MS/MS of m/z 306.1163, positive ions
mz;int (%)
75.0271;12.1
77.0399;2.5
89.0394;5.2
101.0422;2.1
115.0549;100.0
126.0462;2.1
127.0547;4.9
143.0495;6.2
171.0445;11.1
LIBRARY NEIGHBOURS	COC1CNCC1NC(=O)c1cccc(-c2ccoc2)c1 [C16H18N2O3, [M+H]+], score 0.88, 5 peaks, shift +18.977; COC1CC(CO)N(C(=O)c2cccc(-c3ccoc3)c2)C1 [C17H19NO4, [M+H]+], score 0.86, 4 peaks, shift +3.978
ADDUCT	[M+H]+
FORMULA	C16H19NO3S
FRAGMENTS	171.0445 C11H7O2+, 143.0495 C10H7O+, 127.0547 C10H7+, 115.0549 C9H7+, 75.0271 C3H7S+
DIAGNOSTIC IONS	77.0399 = phenyl
SMILES	CSC(CO)C(C)NC(=O)c1occc1-c1ccccc1
NAME	N-[4-hydroxy-3-(methylsulfanyl)butan-2-yl]-3-phenylfuran-2-carboxamide
INSTRUMENT	Bruker timsTOF Pro 2
COLLISION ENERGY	60 eV
CCS	168.8
